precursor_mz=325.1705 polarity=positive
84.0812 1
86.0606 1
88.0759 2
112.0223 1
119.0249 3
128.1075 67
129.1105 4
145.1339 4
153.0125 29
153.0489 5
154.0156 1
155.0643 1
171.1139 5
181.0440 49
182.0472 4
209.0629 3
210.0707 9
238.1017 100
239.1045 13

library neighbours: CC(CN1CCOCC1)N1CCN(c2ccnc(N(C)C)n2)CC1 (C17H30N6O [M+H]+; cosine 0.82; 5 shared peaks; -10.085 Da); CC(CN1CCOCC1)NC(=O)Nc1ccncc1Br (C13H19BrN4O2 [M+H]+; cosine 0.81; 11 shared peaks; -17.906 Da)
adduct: [M+H]+
neutral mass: 324.1620
formula: C15H24N4O2S
rdbe: 6
smiles: CCSc1ccc(NC(=O)NC(C)CN2CCOCC2)cn1
name: 3-[6-(ethylsulfanyl)pyridin-3-yl]-1-[1-(morpholin-4-yl)propan-2-yl]urea
instrument: Bruker timsTOF Pro 2
collision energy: 40 eV
ccs: 183.0
